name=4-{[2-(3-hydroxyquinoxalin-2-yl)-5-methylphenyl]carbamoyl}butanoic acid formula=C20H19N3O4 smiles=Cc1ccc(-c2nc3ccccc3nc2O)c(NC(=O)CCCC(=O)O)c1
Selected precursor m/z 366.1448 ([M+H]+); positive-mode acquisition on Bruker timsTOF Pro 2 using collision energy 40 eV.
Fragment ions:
+++ (over 30%): 224.119 [C14H14N3+], 234.104 [C15H12N3+], 252.114 [C15H14N3O+]
++ (5 to 30%): 87.045 [C4H7O2+], 134.061 [C8H8NO+], 235.099
+ (up to 5%): 209.095
Ion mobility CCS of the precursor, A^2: 186.2
